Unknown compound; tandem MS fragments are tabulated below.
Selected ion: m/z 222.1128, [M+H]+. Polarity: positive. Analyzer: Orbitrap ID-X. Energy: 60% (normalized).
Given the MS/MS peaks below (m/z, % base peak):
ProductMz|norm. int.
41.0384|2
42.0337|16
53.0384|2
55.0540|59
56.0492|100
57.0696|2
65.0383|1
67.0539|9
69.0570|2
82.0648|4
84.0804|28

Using [M+H]+, the arithmetic 222.1128 - 1.0073 gives 221.1055 Da for M.
At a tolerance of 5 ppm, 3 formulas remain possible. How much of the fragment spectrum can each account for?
C12H15NO3 +1.5 ppm, 100%
C10H17F2NS +2.5 ppm, 100%
C9H16FNO4 -3.7 ppm, 99%
Fragment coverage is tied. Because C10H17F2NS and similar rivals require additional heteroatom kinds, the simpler C12H15NO3 is chosen (+1.5 ppm; RDBE 6).
Product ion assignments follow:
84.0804 C5H10N+, loss of C7H6O3; tetrahydropyridinium (piperidine type)
82.0648 C5H8N+, loss of C7H8O3
67.0539 C5H7+, loss of C7H9NO3
56.0492 C3H6N+, loss of C9H10O3
55.0540 C4H7+, loss of C8H9NO3
42.0337 C2H4N+, loss of C10H12O3
Confirmed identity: 4-(4-piperidinyloxy)benzoic acid, C12H15NO3, O=C(O)c1ccc(OC2CCNCC2)cc1
